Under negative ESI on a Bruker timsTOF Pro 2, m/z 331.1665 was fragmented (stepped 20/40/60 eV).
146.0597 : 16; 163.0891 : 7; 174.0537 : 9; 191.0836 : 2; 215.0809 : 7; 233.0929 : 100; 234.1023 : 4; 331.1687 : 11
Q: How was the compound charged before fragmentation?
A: [M-H]-
Q: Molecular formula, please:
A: C18H24N2O4
Q: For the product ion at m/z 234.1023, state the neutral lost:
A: C6H9O
Q: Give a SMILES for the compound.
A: CC(NC(=O)CC1(O)CCCCC1)c1ccc2c(c1)NC(=O)CO2
